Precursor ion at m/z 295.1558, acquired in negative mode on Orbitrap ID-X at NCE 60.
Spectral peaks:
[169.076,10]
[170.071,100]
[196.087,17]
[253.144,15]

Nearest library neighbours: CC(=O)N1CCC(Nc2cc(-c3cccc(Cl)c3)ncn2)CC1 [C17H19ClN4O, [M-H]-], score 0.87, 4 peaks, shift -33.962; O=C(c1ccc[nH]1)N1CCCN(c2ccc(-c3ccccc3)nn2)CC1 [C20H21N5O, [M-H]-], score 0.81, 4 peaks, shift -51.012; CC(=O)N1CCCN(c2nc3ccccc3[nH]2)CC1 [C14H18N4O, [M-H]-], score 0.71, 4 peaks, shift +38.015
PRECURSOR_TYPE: [M-H]-
Which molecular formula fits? C17H20N4O
NEUTRAL_LOSSES: C2H2O (ketene) to 253.144
Structural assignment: C1(Nc2cc(-c3ccccc3)ncn2)CCN(C(C)=O)CC1
